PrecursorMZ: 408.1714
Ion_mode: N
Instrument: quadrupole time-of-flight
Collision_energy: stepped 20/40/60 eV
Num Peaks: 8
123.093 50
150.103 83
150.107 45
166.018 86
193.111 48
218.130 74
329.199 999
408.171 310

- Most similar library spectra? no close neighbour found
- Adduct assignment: [M-H]-
- State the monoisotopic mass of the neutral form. 409.1784
- Formulas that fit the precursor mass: C18H27N5O4S (+0.7 ppm), C14H26F2N7O3P (-3.9 ppm), C11H27ClF3N9S (+8.8 ppm); 108 CHNOPSFCl formulas within 10 ppm
- Candidate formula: C18H27N5O4S
- SMILES: NC(=O)c1ccc(N2CCCCC2)c(NC(=O)C2CCN(S(N)(=O)=O)CC2)c1
- What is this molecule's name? N-[5-carbamoyl-2-(piperidin-1-yl)phenyl]-1-sulfamoylpiperidine-4-carboxamide
